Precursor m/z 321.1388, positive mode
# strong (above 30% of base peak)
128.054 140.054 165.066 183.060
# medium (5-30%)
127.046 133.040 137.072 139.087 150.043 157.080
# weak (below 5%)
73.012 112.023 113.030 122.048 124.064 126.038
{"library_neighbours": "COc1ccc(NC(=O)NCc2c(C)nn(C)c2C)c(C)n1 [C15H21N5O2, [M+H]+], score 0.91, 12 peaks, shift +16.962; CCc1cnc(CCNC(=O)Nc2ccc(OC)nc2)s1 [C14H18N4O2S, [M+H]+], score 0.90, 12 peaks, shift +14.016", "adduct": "[M+H]+", "formula": "C15H20N4O2S", "precursor_ion": "C15H21N4O2S+", "smiles": "COc1ccc(NC(=O)NCC(C)c2nc(C)cs2)c(C)n1", "name": "1-(6-methoxy-2-methylpyridin-3-yl)-3-[2-(4-methyl-1,3-thiazol-2-yl)propyl]urea", "instrument": "Bruker timsTOF Pro 2", "collision_energy": "40 eV", "ccs": "177.7"}
